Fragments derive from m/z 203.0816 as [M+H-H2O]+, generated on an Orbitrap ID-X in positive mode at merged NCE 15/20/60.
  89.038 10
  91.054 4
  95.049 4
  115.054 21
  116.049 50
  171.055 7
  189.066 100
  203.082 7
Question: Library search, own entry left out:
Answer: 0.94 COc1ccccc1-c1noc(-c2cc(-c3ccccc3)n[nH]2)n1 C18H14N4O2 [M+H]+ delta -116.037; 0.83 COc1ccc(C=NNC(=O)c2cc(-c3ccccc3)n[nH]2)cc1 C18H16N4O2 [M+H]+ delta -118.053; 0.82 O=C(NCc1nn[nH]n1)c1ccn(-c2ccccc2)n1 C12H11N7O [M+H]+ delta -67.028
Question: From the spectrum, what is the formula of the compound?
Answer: C11H12N2O3
Question: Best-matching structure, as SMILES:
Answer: O=C(Nc1cccc(C(=O)O)c1)NC1CC1
